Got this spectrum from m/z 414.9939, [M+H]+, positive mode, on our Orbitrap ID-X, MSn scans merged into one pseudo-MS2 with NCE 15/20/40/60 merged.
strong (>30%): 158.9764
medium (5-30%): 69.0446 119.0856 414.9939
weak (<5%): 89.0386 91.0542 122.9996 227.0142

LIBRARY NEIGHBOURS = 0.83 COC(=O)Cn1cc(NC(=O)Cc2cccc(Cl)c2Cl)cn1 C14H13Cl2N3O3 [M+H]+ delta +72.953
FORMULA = C18H14Cl4N2O
FRAGMENTS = 158.9764 C7H5Cl2+; 69.0446 C3H5N2+
CLASS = Benzylethers
SMILES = Clc1ccc(C(Cn2ccnc2)OCc2c(Cl)cccc2Cl)c(Cl)c1
NAME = Isoconazole
